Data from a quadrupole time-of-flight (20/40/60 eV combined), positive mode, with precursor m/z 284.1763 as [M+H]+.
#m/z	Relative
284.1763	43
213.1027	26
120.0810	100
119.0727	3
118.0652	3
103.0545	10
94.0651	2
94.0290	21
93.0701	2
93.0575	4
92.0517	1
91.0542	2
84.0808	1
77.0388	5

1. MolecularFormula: C17H21N3O
2. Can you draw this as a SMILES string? O=C(Nc1ccc(CCN2CCCC2)cc1)c1cc[nH]c1
